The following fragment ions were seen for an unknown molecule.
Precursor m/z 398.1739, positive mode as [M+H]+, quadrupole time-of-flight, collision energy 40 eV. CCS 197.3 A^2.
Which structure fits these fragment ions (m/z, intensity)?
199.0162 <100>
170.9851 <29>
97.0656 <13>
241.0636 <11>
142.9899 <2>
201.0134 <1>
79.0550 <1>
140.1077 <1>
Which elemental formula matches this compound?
C20H28ClNO5
SMILES:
C1CCOCC12CN(C(=O)c1cc(Cl)c(OCCC)c(OCC)c1)CCO2
